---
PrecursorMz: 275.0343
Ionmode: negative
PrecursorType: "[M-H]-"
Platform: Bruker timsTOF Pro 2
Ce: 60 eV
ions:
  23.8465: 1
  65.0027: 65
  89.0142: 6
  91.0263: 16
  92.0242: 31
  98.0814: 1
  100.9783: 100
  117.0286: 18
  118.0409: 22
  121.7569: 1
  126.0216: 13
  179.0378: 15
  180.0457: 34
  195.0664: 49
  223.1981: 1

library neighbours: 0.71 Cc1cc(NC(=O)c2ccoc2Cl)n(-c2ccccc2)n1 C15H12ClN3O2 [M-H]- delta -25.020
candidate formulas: C12H9ClN4O2 (+0.6 ppm), C7H10Cl2N8 (+3.7 ppm), C14H9FO5 (-6.6 ppm); 55 CHNOPSFCl formulas within 10 ppm
formula: C12H9ClN4O2
precursor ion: C12H8ClN4O2-
fragments: 195.0664 C11H7N4-, 118.0409 C6H4N3-, 100.9783 C4H2ClO-, 65.0027 C4HO-
smiles: Cn1[nH]cc2c(=NC(=O)c3ccoc3Cl)ccnc1-2
